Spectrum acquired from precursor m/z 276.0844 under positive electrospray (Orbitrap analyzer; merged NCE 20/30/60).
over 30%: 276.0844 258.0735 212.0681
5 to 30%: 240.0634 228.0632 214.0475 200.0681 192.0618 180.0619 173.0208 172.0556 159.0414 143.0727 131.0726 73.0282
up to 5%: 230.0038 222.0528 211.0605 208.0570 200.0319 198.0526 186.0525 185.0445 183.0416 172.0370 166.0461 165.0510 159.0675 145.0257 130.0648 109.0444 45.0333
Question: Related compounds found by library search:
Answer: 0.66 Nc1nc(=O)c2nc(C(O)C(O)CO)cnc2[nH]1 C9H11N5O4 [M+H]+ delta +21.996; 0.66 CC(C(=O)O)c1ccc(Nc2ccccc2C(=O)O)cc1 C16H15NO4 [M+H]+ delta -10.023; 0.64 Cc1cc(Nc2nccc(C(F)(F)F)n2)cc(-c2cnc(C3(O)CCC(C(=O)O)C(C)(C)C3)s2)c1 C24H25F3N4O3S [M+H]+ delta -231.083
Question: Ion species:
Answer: [M+H]+
Question: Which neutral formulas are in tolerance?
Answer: C12H12F3NO3 (+0.7 ppm), C10H9N7O3 (+1.6 ppm), C15H14FNOS (-3.2 ppm), C10H17N3O2S2 (+3.3 ppm), C15H11F2NO2 (+4.9 ppm); 18 CHNOPSFCl formulas within 5 ppm
Question: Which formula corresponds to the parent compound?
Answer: C12H12F3NO3
Question: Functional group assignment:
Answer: carboxylic acid, aniline nitrogen, benzene ring, morpholine, trifluoromethyl
Question: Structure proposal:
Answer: O=C(O)c1cc(C(F)(F)F)ccc1N1CCOCC1
